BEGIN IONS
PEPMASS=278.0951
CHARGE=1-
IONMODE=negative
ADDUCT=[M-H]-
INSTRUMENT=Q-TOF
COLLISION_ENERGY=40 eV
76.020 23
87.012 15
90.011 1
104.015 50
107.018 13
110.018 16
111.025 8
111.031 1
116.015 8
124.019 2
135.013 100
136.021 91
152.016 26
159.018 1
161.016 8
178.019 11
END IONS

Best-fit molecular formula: C13H14FN3O3. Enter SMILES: CC(=O)NC(C)(C)c1noc(-c2ccc(O)cc2F)n1.
